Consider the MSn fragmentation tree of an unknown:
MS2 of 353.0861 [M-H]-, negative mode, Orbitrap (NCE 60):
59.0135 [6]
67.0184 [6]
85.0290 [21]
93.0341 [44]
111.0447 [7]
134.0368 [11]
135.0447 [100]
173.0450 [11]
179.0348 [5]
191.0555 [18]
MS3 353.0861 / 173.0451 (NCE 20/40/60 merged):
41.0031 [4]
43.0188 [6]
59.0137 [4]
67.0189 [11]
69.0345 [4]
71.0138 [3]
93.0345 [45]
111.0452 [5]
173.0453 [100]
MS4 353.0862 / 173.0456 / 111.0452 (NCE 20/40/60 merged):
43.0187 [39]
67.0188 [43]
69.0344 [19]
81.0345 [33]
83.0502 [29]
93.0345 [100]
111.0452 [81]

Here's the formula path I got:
C16H17O9-, minus C9H8O4 gives C7H9O5-, minus CH2O3 gives C6H7O2-
1. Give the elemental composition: C16H18O9
2. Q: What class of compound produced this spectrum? Alcohols and polyols
3. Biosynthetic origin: Shikimates and Phenylpropanoids; Phenylpropanoids (C6-C3); Cinnamic acids and derivatives
4. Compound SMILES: O=C(C=Cc1ccc(O)c(O)c1)OC1C(O)CC(O)(C(=O)O)CC1O
5. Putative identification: Cryptochlorogenic acid
6. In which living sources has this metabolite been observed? Prunus domestica, Morus alba, Cynara cardunculus, Coffea canephora and others
